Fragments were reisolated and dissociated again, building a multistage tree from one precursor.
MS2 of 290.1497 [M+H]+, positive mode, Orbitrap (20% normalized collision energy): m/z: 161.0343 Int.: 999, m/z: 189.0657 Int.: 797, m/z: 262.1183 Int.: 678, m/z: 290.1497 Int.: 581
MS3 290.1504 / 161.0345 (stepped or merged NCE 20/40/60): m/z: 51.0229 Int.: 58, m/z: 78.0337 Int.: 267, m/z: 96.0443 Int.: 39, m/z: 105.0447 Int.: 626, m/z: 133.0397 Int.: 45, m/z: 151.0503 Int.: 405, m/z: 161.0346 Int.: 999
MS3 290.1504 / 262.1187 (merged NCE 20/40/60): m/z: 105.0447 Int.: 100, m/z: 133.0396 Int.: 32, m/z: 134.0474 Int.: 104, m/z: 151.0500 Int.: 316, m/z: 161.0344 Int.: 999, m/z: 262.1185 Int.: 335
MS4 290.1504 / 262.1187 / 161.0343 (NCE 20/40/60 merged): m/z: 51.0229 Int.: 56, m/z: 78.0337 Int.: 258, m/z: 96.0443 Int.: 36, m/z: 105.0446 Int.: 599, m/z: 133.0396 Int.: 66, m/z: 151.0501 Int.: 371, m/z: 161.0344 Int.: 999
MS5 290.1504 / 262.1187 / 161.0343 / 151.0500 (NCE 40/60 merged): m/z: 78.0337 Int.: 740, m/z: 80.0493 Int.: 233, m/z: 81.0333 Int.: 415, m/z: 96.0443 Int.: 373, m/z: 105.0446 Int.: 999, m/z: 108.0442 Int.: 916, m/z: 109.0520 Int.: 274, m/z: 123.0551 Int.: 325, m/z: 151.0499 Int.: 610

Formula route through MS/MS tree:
C15H20N3O3+, minus C7H15NO gives C8H5N2O2+
C15H20N3O3+, minus C2H4 gives C13H16N3O3+, minus C5H11NO gives C8H5N2O2+
formula: C15H19N3O3
smiles: O(CC)c1nc2ccc(C(=O)NCC3CCCO3)cc2[nH]1
